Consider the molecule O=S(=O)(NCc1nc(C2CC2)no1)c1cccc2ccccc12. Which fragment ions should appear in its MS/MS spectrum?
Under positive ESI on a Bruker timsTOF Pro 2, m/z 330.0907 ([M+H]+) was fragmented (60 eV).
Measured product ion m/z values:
mz,I(rel) %
77.0386,6
101.0388,2
115.0544,4
126.0472,6
127.0547,100
CCS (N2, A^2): 175.3
